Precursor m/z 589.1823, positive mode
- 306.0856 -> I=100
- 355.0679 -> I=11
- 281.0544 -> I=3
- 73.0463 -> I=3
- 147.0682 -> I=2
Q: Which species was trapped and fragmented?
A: [2M+Na]+
Q: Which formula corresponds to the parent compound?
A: C15H13N3O3
Q: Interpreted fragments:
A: 306.0856 C15H13N3NaO3+
Q: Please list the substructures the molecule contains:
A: benzene ring; pyridine
Q: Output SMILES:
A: O=c1n(Cc2ccc3c(c2)OCCO3)nc2ccccn12
Q: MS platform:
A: Bruker timsTOF Pro 2
Q: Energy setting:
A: stepped 20/40/60 eV
Q: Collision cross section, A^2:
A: 221.9
